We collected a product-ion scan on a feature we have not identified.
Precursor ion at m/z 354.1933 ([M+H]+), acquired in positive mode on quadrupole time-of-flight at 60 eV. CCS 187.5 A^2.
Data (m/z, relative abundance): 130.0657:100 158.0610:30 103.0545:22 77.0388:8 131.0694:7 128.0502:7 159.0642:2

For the [M+H]+ case the neutral comes to 354.1933 - 1.0073 = 353.1860 Da.
Candidates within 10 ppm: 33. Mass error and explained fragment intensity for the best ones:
C16H24FN5O3 -0.8 ppm, 100%
C17H28N3O3P -2.3 ppm, 100%
C19H23N5O2 +2.4 ppm, 99%
Fragment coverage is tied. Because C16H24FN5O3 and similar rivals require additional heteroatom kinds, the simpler C19H23N5O2 is chosen (+2.4 ppm; RDBE 11).
Annotated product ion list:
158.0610 C10H8NO+, loss of C9H16N4O
130.0657 C9H8N+, loss of C10H16N4O2
128.0502 C9H6N+, loss of C10H18N4O2
77.0388 C6H5+, loss of C13H19N5O2; phenyl
Rough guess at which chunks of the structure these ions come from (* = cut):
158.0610 *C(=O)c1cccc2c1ccn2C
130.0657 *c1cccc2c1ccn2C
128.0502 *c1cccc2c1ccn2C
Candidate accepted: Cn1cnnc1C1CC(O)C(CNC(=O)c2cccc3c2ccn3C)C1, C19H23N5O2.
